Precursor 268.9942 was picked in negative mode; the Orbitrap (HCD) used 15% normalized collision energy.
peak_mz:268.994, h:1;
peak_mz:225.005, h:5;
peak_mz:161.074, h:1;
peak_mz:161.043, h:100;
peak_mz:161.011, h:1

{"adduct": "[M-H]-", "formula": "C11H10O4S2", "fragments": "225.005 C10H9O2S2-", "smiles": "c1ccc2c(CS(C)(=O)=O)c(C(=O)O)sc2c1"}
